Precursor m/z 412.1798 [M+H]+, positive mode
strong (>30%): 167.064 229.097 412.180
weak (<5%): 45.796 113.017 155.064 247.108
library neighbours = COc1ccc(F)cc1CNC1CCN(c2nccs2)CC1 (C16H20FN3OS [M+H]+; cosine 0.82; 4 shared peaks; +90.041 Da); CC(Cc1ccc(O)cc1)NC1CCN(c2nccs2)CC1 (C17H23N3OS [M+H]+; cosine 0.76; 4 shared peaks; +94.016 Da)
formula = C21H25N5O2S
fragments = 229.097 C13H13N2O2+, 167.064 C8H11N2S+, 113.017 C4H5N2S+
smiles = CCCOc1cn(-c2ccccc2)nc1C(=O)NC1CCN(c2nccs2)CC1
name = 1-phenyl-4-propoxy-N-[1-(1,3-thiazol-2-yl)piperidin-4-yl]-1H-pyrazole-3-carboxamide
instrument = Orbitrap ID-X
collision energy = NCE 20
